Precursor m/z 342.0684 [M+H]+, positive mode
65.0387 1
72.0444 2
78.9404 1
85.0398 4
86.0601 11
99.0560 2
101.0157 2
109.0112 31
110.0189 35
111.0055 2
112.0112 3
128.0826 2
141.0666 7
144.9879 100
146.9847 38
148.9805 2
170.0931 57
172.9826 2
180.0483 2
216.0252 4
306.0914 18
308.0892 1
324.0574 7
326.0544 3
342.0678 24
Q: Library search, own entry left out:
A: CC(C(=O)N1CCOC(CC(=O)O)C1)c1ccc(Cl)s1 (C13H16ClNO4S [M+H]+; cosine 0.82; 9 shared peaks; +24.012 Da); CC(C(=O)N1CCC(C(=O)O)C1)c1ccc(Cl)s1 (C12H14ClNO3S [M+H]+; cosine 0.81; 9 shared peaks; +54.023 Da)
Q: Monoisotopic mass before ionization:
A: 341.0601
Q: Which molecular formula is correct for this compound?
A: C14H16ClN3O3S
Q: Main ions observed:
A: 170.0931 C7H12N3O2+; 144.9879 C6H6ClS+; 110.0189 C6H6S+
Q: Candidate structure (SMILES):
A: Cc1nnc(C2CN(C(=O)C(C)c3ccc(Cl)s3)CCO2)o1
Q: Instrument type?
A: Bruker timsTOF Pro 2
Q: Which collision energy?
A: stepped 20/40/60 eV
Q: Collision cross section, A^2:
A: 166.9
